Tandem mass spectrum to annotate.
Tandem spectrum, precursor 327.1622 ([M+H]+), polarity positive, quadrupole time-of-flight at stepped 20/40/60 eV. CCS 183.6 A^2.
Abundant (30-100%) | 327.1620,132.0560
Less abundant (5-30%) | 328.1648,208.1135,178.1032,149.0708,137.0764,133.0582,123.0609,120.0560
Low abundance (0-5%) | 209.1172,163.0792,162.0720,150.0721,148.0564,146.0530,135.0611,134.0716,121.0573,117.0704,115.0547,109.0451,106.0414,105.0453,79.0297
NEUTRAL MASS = 326.1543
PRECURSOR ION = C18H20FN4O+
FRAGMENTS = 208.1135 C12H15FNO+, 178.1032 C11H13FN+, 146.0530 C10H7F+, 137.0764 C9H10F+, 132.0560 C7H6N3+, 123.0609 C8H8F+, 120.0560 C6H6N3+, 115.0547 C9H7+
FORMULA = C18H19FN4O
GROUPS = tertiary amine; benzene ring; morpholine; imidazole; aryl fluoride
SMILES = Cc1cc(C2CN(Cc3cnc4cnccn34)CCO2)ccc1F
